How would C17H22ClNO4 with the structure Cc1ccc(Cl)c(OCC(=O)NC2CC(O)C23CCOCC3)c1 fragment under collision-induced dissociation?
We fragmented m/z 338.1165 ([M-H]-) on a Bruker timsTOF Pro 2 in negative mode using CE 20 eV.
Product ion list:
m/z	Intensity	annotation
141.0107	100	C7H6ClO-
338.1168	23	C17H21ClNO4-
141.0168	13
198.0301	9	C9H9ClNO2-
